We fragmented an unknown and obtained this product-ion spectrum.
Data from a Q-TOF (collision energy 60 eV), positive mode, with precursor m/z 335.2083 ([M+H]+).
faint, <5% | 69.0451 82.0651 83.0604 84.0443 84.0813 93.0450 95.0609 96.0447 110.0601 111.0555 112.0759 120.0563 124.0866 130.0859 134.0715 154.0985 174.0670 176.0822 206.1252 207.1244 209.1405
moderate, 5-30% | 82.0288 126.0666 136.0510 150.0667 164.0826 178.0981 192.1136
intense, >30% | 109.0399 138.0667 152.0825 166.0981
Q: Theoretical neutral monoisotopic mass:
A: 334.2005
Q: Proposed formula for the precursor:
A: C17H27N4O3+
Q: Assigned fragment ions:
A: 178.0981 C9H12N3O+; 166.0981 C8H12N3O+; 152.0825 C7H10N3O+; 138.0667 C6H8N3O+; 109.0399 C5H5N2O+
Q: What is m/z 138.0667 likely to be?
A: C6H8N3O+
Q: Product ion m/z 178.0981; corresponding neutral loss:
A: C8H15NO2
Q: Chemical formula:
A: C17H26N4O3
Q: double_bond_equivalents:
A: 7
Q: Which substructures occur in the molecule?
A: amide, methoxy, aniline nitrogen, pyrimidine
Q: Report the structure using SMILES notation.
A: COc1ccnc(N2CCCN(C(=O)C(C)OCC3CC3)CC2)n1
Q: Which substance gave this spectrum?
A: 2-(cyclopropylmethoxy)-1-[4-(4-methoxypyrimidin-2-yl)-1,4-diazepan-1-yl]propan-1-one
